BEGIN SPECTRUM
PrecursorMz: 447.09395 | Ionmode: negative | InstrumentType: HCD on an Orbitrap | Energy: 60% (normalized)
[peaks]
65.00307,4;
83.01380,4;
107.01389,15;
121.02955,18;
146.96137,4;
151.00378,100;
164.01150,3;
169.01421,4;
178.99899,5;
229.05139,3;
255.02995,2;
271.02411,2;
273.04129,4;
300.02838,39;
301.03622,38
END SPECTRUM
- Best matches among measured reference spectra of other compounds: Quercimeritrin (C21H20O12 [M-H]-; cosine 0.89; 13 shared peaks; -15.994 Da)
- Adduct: [M-H]-
- Neutral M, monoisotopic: 448.1006
- Give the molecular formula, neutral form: C21H20O11
- Identify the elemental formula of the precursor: C21H19O11-
- Biosynthetic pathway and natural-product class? Shikimates and Phenylpropanoids; Flavonoids
- Candidate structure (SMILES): CC1OC(Oc2cc(O)c3c(=O)c(O)c(-c4ccc(O)c(O)c4)oc3c2)C(O)C(O)C1O
- Identify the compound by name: Vincetoxicoside B
- Producer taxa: Hypericum japonicum, Arabidopsis thaliana
